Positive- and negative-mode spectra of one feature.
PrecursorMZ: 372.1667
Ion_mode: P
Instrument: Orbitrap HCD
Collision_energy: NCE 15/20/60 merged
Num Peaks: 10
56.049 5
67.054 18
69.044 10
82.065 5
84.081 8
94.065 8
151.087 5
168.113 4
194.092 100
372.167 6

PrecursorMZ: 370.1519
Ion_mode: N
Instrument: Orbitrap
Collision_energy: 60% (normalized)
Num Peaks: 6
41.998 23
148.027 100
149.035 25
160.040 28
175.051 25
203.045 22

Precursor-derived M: 371.1594 from 372.1667 as [M+H]+, 371.1592 from 370.1519 as [M-H]-.
Question: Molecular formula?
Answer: C18H21N5O4
Question: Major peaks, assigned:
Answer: from the [M-H]- precursor, 175.051 C9H7N2O2-, 160.040 C9H6NO2-, 149.035 C7H5N2O2-, 41.998 CNO-
Question: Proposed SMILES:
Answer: Cc1noc(C2CCN(C(=O)Nc3ccc4c(c3)NC(=O)C(C)O4)CC2)n1
